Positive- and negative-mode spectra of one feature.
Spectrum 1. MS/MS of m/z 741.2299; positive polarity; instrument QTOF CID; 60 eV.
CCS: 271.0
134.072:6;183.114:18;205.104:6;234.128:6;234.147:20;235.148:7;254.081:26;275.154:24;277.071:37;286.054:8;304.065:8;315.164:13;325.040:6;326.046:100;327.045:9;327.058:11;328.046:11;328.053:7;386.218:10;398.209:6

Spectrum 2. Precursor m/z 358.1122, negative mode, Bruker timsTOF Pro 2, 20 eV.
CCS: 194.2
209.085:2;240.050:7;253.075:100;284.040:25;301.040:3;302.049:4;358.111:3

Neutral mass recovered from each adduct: 359.1203 from 741.2299 as [2M+Na]+; 359.1195 from 358.1122 as [M-H]-.
Proposed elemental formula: C19H21NO4S
Which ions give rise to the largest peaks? from the [M-H]- precursor, 302.049 C15H12NO4S-, 284.040 C15H10NO3S-, 253.075 C15H11NO3-, 240.050 C14H10NOS-
Structure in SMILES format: CC(C)(C)S(=O)Cc1cccc(NC(=O)c2ccc(C(=O)O)cc2)c1
What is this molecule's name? 4-({3-[(2-methylpropane-2-sulfinyl)methyl]phenyl}carbamoyl)benzoic acid
